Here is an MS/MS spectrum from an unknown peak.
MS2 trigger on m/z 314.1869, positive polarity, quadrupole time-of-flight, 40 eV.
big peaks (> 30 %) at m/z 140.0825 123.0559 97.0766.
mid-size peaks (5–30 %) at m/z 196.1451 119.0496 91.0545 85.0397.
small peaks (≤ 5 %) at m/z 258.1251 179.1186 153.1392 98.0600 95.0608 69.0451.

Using [M+H]+, the arithmetic 314.1869 - 1.0073 gives 313.1796 Da for M.
formula_candidates=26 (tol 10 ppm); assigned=C18H23N3O2; error=+1.9 ppm; rdbe=9
Sub-formulas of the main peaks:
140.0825 C6H10N3O+, loss of C12H14O
123.0559 C6H7N2O+, loss of C12H17NO
119.0496 C8H7O+, loss of C10H17N3O
97.0766 C5H9N2+, loss of C13H15NO2
91.0545 C7H7+, loss of C11H17N3O2; benzyl/tropylium
Annotation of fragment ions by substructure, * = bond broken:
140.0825 *NC(=O)c1cnn(*)c1CC
123.0559 *C(=O)c1cnn(*)c1CC
119.0496 *C1COc2ccccc21
97.0766 *c1cnn(*)c1CC
Identified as N-(2,3-dihydro-1-benzofuran-3-yl)-5-ethyl-1-(2-methylpropyl)-1H-pyrazole-4-carboxamide (C18H23N3O2); SMILES: CCc1c(C(=O)NC2COc3ccccc32)cnn1CC(C)C
